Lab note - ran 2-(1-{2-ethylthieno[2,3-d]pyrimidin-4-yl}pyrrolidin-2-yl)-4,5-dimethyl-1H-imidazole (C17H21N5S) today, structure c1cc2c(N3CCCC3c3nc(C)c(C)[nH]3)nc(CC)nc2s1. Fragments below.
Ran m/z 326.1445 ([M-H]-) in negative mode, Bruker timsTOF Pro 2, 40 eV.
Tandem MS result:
178.044; 1000
147.093; 51
135.093; 309
123.002; 69
95.992; 41
CCS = 183.6
